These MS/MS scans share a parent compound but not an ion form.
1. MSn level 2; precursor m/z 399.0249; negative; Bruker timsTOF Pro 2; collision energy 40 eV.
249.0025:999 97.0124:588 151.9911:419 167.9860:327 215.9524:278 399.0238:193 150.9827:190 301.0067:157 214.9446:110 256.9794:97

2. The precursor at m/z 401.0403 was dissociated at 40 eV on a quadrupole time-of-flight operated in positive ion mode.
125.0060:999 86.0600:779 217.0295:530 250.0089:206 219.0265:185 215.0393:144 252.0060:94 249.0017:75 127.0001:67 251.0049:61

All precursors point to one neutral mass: 400.0322 from 399.0249 as [M-H]-; 400.0330 from 401.0403 as [M+H]+.
Assigned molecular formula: C16H17ClN2O4S2. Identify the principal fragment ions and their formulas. from the [M+H]+ precursor, 251.0049 C11H8ClN2OS+; 250.0089 C12H9ClNOS+; 215.0393 C9H12ClN2S+; 125.0060 C6H5OS+; 86.0600 C4H8NO+. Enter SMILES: Cc1ccc(C(=O)Nc2ccc(Cl)c(S(=O)(=O)N3CCOCC3)c2)s1. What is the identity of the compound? N-[4-chloro-3-(morpholine-4-sulfonyl)phenyl]-5-methylthiophene-2-carboxamide.
